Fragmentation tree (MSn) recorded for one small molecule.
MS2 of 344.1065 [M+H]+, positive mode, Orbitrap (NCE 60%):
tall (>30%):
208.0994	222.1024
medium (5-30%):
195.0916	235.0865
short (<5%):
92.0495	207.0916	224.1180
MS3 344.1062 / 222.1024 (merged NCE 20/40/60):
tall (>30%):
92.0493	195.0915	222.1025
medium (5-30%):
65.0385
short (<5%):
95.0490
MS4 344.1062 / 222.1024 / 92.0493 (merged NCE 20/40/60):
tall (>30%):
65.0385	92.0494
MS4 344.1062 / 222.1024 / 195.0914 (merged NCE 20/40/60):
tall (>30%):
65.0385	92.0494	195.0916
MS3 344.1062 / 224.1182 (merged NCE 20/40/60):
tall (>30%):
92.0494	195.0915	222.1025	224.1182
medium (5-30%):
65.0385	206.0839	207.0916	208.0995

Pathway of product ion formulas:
C17H18N3O3S+, minus C3H6O3S gives C14H12N3+, minus CHN gives C13H11N2+
C17H18N3O3S+, minus C3H4O3S gives C14H14N3+
Formula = C17H17N3O3S
Smiles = CS(=O)(=O)CC(=O)NCc1ccc(-n2cnc3ccccc32)cc1
